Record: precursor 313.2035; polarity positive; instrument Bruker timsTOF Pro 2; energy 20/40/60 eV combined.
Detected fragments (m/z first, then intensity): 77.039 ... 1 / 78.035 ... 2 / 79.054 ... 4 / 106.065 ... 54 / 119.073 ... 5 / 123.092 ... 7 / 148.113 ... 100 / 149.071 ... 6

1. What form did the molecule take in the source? [M+H]+
2. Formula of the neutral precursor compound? C18H24N4O
3. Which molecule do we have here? 3-{[4-(propylamino)phenyl]methyl}-1-[1-(pyridin-2-yl)ethyl]urea
4. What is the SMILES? CCCNc1ccc(CNC(=O)NC(C)c2ccccn2)cc1
